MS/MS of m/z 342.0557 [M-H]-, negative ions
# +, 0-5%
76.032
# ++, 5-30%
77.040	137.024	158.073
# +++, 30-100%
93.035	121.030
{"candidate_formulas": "C16H13N3O4S (+0.9 ppm), C17H9N7S (-3.0 ppm), C17H14FN3S2 (+4.8 ppm); 97 CHNOPSFCl formulas within 10 ppm", "formula": "C16H13N3O4S", "precursor_ion": "C16H12N3O4S-", "fragments": "158.073 C9H8N3-; 121.030 C7H5O2-; 93.035 C6H5O-; 77.040 C6H5-; 76.032 C6H4-", "smiles": "O=C(O)c1ccc(S(=O)(=O)Nc2cc(-c3ccccc3)n[nH]2)cc1", "name": "4-[(3-phenyl-1H-pyrazol-5-yl)sulfamoyl]benzoic acid", "instrument": "Bruker timsTOF Pro 2", "collision_energy": "60 eV", "ccs": "180.3"}
